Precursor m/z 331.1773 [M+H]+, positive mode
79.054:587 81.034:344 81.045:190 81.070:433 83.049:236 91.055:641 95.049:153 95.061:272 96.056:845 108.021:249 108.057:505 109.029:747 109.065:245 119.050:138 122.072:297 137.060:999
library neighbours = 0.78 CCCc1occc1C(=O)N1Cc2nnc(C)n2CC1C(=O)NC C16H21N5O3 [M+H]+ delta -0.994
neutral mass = 330.1692
formula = C17H22N4O3
fragments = 137.060 C8H9O2+, 109.029 C6H5O2+, 108.057 C5H6N3+, 96.056 C4H6N3+, 91.055 C7H7+, 81.070 C6H9+, 81.034 C5H5O+, 79.054 C6H7+
smiles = c1cncnc1NC1COCCC1NC(=O)c1ccoc1CCC
instrument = Bruker timsTOF Pro 2
collision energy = 60 eV
ccs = 184.6
